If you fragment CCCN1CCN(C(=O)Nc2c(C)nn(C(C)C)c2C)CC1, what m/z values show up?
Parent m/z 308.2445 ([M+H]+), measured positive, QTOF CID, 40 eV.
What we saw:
# +++, above 30% of base peak
129.1392 [C7H17N2+]
# ++, 5-30%
86.0967 [C5H12N+], 127.1232 [C7H15N2+], 138.0666 [C6H8N3O+]
# +, below 5%
87.0924 [C4H11N2+]
CCS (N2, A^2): 180.9
